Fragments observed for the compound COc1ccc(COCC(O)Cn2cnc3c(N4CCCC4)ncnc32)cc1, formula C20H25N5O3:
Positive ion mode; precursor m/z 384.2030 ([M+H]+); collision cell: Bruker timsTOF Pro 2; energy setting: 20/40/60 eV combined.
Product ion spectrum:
77.039 : 5 / 78.046 : 3 / 91.055 : 4 / 121.065 : 100 / 136.062 : 2 / 148.062 : 14 / 188.093 : 3 / 190.109 : 45 / 262.130 : 4 / 384.204 : 100
CCS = 178.6
